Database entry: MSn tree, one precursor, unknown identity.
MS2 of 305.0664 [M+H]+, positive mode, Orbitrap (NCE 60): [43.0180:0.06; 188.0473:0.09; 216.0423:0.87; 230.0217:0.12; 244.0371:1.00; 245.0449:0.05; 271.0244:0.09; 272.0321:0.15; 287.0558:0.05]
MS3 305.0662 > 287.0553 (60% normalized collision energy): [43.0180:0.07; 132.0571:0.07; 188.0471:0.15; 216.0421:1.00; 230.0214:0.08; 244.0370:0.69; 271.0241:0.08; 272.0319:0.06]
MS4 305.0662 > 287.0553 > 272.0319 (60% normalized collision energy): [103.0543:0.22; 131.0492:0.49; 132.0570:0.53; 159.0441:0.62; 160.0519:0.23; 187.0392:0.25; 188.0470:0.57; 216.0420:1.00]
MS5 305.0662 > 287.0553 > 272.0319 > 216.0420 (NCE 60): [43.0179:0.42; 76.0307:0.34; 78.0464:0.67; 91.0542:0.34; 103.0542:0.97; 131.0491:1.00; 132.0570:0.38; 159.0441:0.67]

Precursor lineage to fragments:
C15H13O7+ -(H2O)-> C15H11O6+ -(CH3)-> C14H8O6+ -(C2O2)-> C12H8O4+
Q: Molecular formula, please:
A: C15H12O7
Q: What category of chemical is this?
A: Benzopyrans / 1-benzopyrans
Q: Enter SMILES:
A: COc1cc2oc3c(c(=O)c2c(C(=O)O)c1O)COC(C)=C3
